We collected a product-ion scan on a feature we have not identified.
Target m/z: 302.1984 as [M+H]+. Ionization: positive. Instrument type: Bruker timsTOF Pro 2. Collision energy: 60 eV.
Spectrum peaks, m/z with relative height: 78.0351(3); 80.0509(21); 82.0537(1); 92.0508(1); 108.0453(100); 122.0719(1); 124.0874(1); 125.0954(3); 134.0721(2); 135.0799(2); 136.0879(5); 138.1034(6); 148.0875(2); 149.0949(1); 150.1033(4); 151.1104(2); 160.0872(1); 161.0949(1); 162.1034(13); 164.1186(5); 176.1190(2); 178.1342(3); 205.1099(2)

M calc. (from [M+H]+): 302.1984 - 1.0073 = 301.1911 Da
Tolerance 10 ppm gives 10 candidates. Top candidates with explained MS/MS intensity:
C13H24FN5O2 -0.9 ppm, 97%
C14H28N3O2P -2.6 ppm, 96%
C16H23N5O +2.9 ppm, 100%
Candidate C16H23N5O preferred (+2.9 ppm, RDBE 8); candidates such as C13H24FN5O2 achieve the same coverage only with more heteroatom kinds.
Fragment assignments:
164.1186 C9H14N3+, loss of C7H10N2O
162.1034 C9H12N3+, loss of C7H12N2O
150.1033 C8H12N3+, loss of C8H12N2O
138.1034 C7H12N3+, loss of C9H12N2O
136.0879 C7H10N3+, loss of C9H14N2O
108.0453 C6H6NO+, loss of C10H18N4
80.0509 C5H6N+, loss of C11H18N4O
Answer: 1-(1-methyl-1H-pyrrole-2-carbonyl)-2-[5-(propan-2-yl)-1H-1,2,4-triazol-3-yl]piperidine; C16H23N5O; CC(C)c1nc(C2CCCCN2C(=O)c2cccn2C)n[nH]1
